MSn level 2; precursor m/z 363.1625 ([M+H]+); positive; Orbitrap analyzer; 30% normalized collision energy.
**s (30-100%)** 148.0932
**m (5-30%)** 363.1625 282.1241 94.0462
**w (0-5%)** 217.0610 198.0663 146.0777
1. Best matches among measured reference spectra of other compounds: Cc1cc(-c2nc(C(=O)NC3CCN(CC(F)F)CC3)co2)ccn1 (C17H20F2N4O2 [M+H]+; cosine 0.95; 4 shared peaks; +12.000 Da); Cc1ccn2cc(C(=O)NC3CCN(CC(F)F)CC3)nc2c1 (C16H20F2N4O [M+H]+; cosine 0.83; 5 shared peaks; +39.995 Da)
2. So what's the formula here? C18H20F2N4O2
3. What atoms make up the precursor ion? C18H21F2N4O2+
4. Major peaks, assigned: 282.1241 C16H16N3O2+; 148.0932 C7H12F2N+; 94.0462 C3H6F2N+
5. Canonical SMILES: O(c1ccccc1)c1cnc(C(=O)NC2CCN(CC(F)F)CC2)cn1
